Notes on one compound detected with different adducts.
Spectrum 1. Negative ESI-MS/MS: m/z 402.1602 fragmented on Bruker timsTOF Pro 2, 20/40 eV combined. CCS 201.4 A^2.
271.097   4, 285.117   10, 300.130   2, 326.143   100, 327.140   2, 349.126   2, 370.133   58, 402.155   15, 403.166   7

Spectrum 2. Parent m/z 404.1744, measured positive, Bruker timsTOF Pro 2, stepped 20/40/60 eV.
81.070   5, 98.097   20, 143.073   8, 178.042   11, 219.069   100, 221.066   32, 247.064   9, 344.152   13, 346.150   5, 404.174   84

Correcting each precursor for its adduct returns 403.1675 from 402.1602 as [M-H]-; 403.1671 from 404.1744 as [M+H]+.
FORMULA	C21H26ClN3O3
FRAGMENTS	from the [M+H]+ precursor, 344.152 C19H23ClN3O+, 247.064 C13H12ClN2O+, 219.069 C12H12ClN2+, 98.097 C6H12N+, 81.070 C6H9+
SMILES	COC(=O)C1(NC(=O)Cc2c(C)nn(-c3ccc(Cl)cc3)c2C)CCCCC1
